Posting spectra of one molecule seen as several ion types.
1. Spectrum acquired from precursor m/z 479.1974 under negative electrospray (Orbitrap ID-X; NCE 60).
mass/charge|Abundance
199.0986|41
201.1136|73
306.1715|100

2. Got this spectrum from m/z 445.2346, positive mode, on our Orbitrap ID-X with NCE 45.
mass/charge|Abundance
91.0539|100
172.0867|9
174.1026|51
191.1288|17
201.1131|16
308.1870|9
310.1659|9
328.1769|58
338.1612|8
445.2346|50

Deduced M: 444.2280 from 479.1974 as [M+Cl]-; 444.2273 from 445.2346 as [M+H]+.
formula	C25H28N6O2
fragments	from the [M+Cl]- precursor, 306.1715 C18H20N5-; 201.1136 C11H13N4-; 199.0986 C11H11N4-
smiles	Cc1noc(C)c1CC(=O)N1CCCC2(C1)Nc1cccnc1N=C2NCc1ccccc1
